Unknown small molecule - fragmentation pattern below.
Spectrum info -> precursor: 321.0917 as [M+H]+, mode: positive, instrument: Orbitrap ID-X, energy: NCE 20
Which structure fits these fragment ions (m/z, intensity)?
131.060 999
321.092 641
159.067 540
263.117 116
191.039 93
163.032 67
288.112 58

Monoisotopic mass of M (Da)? 320.0844
Molecular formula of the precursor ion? C16H13N6S+
Which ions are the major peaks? 191.039 C8H7N4S+, 163.032 C8H7N2S+, 159.067 C8H7N4+, 131.060 C8H7N2+
Propose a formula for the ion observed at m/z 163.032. C8H7N2S+
Going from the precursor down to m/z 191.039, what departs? C8H6N2
Which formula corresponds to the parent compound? C16H12N6S
Sum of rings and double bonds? 14
What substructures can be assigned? thioether, benzene ring, imidazole
Give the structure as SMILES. c1ccc2[nH]c(CSc3n[nH]c4nc5ccccc5n34)nc2c1
Any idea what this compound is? 3-[(1H-benzimidazol-2-ylmethyl)sulfanyl]-9H-[1,2,4]triazolo[4,3-a]benzimidazole
